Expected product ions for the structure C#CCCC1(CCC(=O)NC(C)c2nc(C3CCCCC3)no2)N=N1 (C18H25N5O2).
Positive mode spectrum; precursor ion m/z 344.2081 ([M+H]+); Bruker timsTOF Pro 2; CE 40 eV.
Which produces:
164.107 51 [C10H14NO+]
153.104 122 [C8H13N2O+]
151.087 85 [C8H11N2O+]
136.113 62 [C9H14N+]
125.108 640 [C7H13N2+]
120.081 314 [C8H10N+]
112.076 56
108.081 221 [C7H10N+]
94.066 70
93.070 203 [C7H9+]
91.054 775 [C7H7+]
81.070 111 [C6H9+]
80.050 57 [C5H6N+]
79.054 281 [C6H7+]
77.039 999 [C6H5+]
71.060 103 [C3H7N2+]
Collision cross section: 179.5
